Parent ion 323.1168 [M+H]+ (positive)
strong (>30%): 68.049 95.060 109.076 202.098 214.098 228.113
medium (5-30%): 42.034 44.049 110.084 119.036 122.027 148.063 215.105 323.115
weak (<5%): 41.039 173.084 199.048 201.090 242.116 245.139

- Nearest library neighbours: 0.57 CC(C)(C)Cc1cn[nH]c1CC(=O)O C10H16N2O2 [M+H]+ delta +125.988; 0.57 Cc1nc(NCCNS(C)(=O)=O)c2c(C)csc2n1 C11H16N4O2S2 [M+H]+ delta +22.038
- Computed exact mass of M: 322.1100
- Candidate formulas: C13H20ClFN2O4 (-0.1 ppm), C17H14F4N2 (+0.7 ppm), C14H18N4O3S (-1.4 ppm), C15H19N2O4P (+4.0 ppm); 28 CHNOPSFCl formulas within 5 ppm
- Molecular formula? C14H18N4O3S
- Double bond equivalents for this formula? 8
- Which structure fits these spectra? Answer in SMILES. CS(=O)(=O)NCCn1nc(C2CC2)n(-c2ccccc2)c1=O
- MS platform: Orbitrap ID-X
- Energy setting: NCE 45
